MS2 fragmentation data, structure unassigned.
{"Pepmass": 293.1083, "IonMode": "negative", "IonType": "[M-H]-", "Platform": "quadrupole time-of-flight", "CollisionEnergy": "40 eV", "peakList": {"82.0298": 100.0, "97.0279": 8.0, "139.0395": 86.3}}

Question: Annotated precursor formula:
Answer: C13H17N4O2S-
Question: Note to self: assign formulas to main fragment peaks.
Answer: 139.0395 C5H5N3O2-; 82.0298 C4H4NO-
Question: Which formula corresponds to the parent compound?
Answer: C13H18N4O2S
Question: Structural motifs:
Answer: urea, thiazole
Question: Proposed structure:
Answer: Cc1cc(NC(=O)NC(C)(C)c2nc(C)c(C)s2)no1
